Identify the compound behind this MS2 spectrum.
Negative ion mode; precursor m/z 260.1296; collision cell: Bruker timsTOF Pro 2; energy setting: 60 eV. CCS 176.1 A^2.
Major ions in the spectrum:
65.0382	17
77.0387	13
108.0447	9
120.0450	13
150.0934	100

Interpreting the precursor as [M-H]- gives M = 260.1296 + 1.0073, i.e. 261.1369 Da.
Formula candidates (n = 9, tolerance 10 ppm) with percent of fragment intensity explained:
C8H19N7OS -1.2 ppm, 100%
C15H19NO3 +1.5 ppm, 100%
C12H20FNO4 -2.9 ppm, 92%
C9H20N5O2P +5.4 ppm, 100%
C8H16FN7O2 +7.4 ppm, 100%
Coverage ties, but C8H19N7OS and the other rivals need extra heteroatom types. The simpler C15H19NO3 is right (+1.5 ppm; RDBE 7).
The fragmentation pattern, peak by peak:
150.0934 C9H12NO-, loss of C6H6O2
120.0450 C7H6NO-, loss of C8H12O2
108.0447 C6H6NO-, loss of C9H12O2
77.0387 C6H5-, loss of C9H13NO3
65.0382 C5H5-, loss of C10H13NO3
Portions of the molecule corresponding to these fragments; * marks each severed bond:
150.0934 *NC(=O)C1C2C3CCC(C3)C12
65.0382 *C1CC2(*)CC12
Formula C15H19NO3 - structure C1C(NC(=O)C2C3C4CCC(C4)C23)C2CC12C(=O)O.
